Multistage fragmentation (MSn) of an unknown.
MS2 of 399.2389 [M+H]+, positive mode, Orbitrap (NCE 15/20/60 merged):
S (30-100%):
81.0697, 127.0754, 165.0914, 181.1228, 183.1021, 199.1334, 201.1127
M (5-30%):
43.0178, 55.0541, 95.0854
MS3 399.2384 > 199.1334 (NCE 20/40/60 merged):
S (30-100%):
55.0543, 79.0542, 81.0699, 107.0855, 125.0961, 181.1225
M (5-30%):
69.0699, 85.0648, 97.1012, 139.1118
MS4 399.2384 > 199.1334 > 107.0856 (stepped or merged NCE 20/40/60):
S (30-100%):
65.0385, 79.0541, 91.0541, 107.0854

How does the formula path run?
C21H35O7+ -(C10H16O4)-> C11H19O3+ -(C3H8O3)-> C8H11+
formula	C21H34O7
smiles	CCC(CC1CCC(C(C)C(=O)O)O1)OC(=O)C(C)C1CCC(CC(C)=O)O1
